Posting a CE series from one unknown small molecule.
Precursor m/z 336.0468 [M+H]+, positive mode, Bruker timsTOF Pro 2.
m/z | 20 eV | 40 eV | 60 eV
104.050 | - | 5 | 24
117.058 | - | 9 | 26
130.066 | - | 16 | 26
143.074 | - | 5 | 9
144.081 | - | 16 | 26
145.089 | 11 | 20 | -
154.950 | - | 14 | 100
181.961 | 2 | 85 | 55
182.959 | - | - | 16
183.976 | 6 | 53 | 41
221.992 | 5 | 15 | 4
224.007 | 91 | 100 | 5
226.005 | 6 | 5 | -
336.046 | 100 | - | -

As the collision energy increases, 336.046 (C13H15BrN5O+) gives way to 154.950 (C6H4Br+) as the dominant ion.
Fragments	224.007 C10H11BrN+; 221.992 C10H9BrN+; 183.976 C7H7BrN+; 181.961 C7H5BrN+; 154.950 C6H4Br+; 145.089 C10H11N+; 144.081 C10H10N+; 130.066 C9H8N+
Formula	C13H14BrN5O
Smiles	O=C(NC1CCN(c2ccccc2Br)C1)c1c[nH]nn1
